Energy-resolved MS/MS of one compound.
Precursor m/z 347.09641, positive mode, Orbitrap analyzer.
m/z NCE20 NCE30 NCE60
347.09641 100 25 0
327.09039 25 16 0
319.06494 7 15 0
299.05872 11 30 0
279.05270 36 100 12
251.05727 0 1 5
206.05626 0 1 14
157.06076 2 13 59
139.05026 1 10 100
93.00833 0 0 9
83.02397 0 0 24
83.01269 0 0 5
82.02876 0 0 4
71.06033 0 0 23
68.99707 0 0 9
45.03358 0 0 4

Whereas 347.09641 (C13H14F3N4O4+) is the most intense fragment under gentle conditions, 139.05026 (C6H7N2O2+) prevails under harsh ones.
What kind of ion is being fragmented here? [M+H]+. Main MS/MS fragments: 327.09039 C13H13F2N4O4+, 319.06494 C11H10F3N4O4+, 299.05872 C11H9F2N4O4+, 279.05270 C11H8FN4O4+, 139.05026 C6H7N2O2+. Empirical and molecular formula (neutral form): C13H13F3N4O4. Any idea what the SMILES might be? CCOC(=O)c1cnn(-c2nc(OC)cc(OC)n2)c1C(F)(F)F.
